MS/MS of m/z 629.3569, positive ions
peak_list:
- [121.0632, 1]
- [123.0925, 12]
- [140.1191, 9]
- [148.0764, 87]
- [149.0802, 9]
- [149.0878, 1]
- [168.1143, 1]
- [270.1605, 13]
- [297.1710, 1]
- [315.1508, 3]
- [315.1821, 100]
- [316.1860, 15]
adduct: [2M+H]+
neutral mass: 314.1743
formula: C17H22N4O2
smiles: CC(C)n1ccc(CNC(=O)C2NCCOc3ccccc32)n1
instrument: Bruker timsTOF Pro 2
collision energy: 40 eV
ccs: 246.3
